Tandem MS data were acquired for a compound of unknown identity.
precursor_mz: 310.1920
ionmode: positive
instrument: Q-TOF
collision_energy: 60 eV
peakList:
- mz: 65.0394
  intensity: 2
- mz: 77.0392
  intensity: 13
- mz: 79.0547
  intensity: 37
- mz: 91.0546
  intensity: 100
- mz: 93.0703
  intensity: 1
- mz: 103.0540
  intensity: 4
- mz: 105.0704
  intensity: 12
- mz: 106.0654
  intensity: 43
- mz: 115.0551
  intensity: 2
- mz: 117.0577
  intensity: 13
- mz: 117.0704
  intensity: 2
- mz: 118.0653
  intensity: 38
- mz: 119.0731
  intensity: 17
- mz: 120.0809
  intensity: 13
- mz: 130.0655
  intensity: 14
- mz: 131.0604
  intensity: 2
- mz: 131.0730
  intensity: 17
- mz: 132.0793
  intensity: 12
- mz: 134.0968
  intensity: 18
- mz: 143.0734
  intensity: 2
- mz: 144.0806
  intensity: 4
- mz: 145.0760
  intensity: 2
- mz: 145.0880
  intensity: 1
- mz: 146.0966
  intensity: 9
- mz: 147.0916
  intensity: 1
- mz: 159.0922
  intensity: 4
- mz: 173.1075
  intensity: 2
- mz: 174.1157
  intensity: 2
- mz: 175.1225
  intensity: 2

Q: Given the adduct [M+H]+, what is the neutral mass? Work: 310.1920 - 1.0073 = 309.1847 Da.
Exam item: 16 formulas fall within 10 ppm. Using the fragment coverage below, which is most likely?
C16H24FN3O2 -1.7 ppm, 97%
C19H23N3O +2.0 ppm, 97%
C17H28NO2P -3.4 ppm, 93%
C12H20FN9 +7.0 ppm, 97%
C16H27N3OS -8.9 ppm, 97%
Explained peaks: C19H23N3O ties C12H20FN9. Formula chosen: C19H23N3O (+2.0 ppm, RDBE 10).
Observed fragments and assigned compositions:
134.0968 C9H12N+, loss of C10H12N2O
131.0730 C9H9N+, loss of C10H15N2O
119.0731 C8H9N+, loss of C11H15N2O
118.0653 C8H8N+, loss of C11H16N2O
106.0654 C7H8N+, loss of C12H16N2O
91.0546 C7H7+, loss of C12H17N3O; benzyl/tropylium
79.0547 C6H7+, loss of C13H17N3O
Substructures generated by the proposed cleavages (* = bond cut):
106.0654 *C(N)c1ccccc1
91.0546 *c1ccccc1C
79.0547 *c1ccccc1
Final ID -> Cc1ccccc1N1CCN(C(=O)C(N)c2ccccc2)CC1 | C19H23N3O
Remember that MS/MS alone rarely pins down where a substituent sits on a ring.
